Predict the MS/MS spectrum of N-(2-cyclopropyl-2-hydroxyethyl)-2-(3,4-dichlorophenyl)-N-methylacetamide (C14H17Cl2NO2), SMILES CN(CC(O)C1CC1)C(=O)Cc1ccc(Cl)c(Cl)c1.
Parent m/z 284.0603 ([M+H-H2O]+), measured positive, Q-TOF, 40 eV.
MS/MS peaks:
**tall (over 30%)** 158.977 [C7H5Cl2+] 98.097 [C6H12N+]
**medium (5 to 30%)** 83.073 [C5H9N+] 68.050 [C4H6N+] 67.054 [C5H7+]
**short (up to 5%)** 123.000 [C7H4Cl+] 96.081 [C6H10N+] 82.065 [C5H8N+] 70.066 [C4H8N+]
Collision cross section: 163.1
